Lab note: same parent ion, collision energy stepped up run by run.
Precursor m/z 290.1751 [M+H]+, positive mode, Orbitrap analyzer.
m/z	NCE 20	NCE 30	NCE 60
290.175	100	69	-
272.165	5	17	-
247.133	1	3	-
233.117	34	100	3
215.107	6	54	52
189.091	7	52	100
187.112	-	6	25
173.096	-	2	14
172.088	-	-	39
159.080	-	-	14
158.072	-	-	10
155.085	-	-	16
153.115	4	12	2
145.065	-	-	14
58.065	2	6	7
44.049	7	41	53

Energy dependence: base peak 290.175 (C17H24NO3+) at low CE -> 189.091 (C12H13O2+) at high CE.
- List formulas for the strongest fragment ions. 272.165 C17H22NO2+; 233.117 C14H17O3+; 215.107 C14H15O2+; 189.091 C12H13O2+; 187.112 C13H15O+; 173.096 C12H13O+; 172.088 C12H12O+; 159.080 C11H11O+
- Suggest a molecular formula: C17H23NO3
- Record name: Lycoramine
- Molecular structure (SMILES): COc1ccc2c3c1OC1CC(O)CCC31CCN(C)C2
- Family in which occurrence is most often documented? Amaryllidaceae
